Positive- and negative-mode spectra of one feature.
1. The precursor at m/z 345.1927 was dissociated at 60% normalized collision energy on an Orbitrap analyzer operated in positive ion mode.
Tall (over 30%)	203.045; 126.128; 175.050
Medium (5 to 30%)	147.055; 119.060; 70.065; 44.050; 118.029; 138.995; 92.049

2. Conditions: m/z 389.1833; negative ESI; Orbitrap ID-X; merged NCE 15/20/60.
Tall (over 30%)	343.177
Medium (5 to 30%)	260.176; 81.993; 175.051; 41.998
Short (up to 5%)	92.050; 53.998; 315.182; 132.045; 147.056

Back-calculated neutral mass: 344.1854 from 345.1927 as [M+H]+; 344.1851 from 389.1833 as [M+HCOO]-.
{"formula": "C18H24N4O3", "fragments": "from the [M+HCOO]- precursor, 343.177 C18H23N4O3-; 260.176 C15H22N3O-; 175.051 C9H7N2O2-; 81.993 C3NO2-; 41.998 CNO-", "smiles": "CN1CCC(CCNC(=O)c2ccc3c(c2)NC(=O)CNC3=O)CC1"}
